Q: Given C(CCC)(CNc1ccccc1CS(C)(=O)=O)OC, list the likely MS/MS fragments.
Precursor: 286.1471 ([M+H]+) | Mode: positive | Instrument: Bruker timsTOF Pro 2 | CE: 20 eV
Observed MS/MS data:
m/z | norm. int. | ion
106.066 | 38 | C7H8N+
118.066 | 70 | C8H8N+
132.082 | 36 | C9H10N+
174.129 | 1000 | C12H16N+
176.144 | 23 | C12H18N+
198.059 | 79 | C9H12NO2S+
206.155 | 399 | C13H20NO+
254.122 | 108 | C13H20NO2S+
286.148 | 54 | C14H24NO3S+
